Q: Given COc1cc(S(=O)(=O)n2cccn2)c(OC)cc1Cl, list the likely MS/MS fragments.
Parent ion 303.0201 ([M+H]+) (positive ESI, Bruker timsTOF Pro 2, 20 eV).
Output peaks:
77.038;3 "C6H5+"
107.050;4 "C7H7O+"
108.058;23
111.001;2
113.015;3 "C6H6Cl+"
128.003;5
135.045;2 "C8H7O2+"
138.995;4 "C7H4ClO+"
141.011;19 "C7H6ClO+"
143.026;56 "C7H8ClO+"
159.022;6
169.017;5
171.022;100
187.016;46
234.984;37 "C8H8ClO4S+"
